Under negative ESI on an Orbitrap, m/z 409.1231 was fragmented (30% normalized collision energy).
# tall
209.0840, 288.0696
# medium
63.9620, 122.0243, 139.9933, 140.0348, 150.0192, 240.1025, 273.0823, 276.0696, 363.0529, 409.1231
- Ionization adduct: [M-H]-
- What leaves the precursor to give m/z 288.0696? C7H7NO
- Assigned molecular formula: C22H22N2O4S
- Double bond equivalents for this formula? 13
- SMILES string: COc1ccccc1N(C)S(=O)(=O)c1ccc(C(=O)NCc2ccccc2)cc1
